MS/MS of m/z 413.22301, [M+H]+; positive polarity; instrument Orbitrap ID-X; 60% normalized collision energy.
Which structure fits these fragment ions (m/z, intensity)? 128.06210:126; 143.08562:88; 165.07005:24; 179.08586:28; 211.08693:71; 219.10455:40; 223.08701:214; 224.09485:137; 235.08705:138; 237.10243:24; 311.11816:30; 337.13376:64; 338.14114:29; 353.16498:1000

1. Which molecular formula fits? C27H28N2O2
2. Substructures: alcohol, benzene ring, imidazole
3. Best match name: (E)-LHF-535
4. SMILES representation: CC(C)Oc1ccc(-n2cnc3cc(C=Cc4ccc(C(C)(C)O)cc4)ccc32)cc1
